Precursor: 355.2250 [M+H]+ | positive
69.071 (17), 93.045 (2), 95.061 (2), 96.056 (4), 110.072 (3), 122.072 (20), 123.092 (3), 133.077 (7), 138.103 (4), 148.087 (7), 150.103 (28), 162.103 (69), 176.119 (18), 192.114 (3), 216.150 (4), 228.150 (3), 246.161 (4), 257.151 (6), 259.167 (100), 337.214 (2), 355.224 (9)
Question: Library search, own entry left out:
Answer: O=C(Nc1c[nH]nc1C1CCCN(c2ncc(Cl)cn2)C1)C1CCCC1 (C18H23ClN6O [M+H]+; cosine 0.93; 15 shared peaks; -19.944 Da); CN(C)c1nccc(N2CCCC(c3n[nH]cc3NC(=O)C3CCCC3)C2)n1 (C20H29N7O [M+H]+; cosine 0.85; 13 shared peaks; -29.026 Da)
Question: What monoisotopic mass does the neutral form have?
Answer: 354.2168
Question: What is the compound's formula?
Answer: C19H26N6O
Question: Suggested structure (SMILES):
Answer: Cc1cncc(N2CCCC(c3n[nH]cc3NC(=O)C3CCCC3)C2)n1
Question: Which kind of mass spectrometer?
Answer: Bruker timsTOF Pro 2
Question: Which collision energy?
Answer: 40 eV
Question: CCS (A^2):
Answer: 186.8
